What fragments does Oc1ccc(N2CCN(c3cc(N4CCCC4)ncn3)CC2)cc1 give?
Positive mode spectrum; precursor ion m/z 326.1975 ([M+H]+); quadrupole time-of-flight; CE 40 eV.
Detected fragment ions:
326.198:100% (C18H24N5O+); 191.130:70% (C10H15N4+); 177.114:11% (C9H13N4+);
150.103:10% (C8H12N3+); 217.145:10% (C12H17N4+); 189.114:9% (C10H13N4+);
324.183:7%; 163.109:6%; 193.146:6% (C10H17N4+);
149.083:5% (C7H9N4+); 284.151:5% (C15H18N5O+); 136.077:4% (C8H10NO+);
164.118:4%; 134.061:4% (C8H8NO+); 165.114:4% (C8H13N4+);
162.104:3% (C9H12N3+); 120.045:2% (C7H6NO+)
Ion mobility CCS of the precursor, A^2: 187.8
